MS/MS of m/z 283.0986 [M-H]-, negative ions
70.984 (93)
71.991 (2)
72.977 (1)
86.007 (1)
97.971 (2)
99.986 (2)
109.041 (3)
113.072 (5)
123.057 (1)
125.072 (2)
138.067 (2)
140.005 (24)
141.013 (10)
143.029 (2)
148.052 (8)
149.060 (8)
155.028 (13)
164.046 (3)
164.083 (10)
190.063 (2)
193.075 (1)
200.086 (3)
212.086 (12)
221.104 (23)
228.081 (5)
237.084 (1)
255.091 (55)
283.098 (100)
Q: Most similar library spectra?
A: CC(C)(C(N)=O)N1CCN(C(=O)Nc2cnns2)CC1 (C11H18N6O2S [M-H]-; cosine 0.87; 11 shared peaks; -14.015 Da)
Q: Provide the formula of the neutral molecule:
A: C10H16N6O2S
Q: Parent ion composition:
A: C10H15N6O2S-
Q: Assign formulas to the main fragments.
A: 164.083 C8H10N3O-; 148.052 C7H6N3O-; 113.072 C5H9N2O-; 109.041 C5H5N2O-
Q: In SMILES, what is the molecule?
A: CNC(=O)CN1CCN(C(=O)Nc2cnns2)CC1
Q: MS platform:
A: Bruker timsTOF Pro 2
Q: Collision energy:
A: 20/40/60 eV combined
Q: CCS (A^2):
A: 171.2
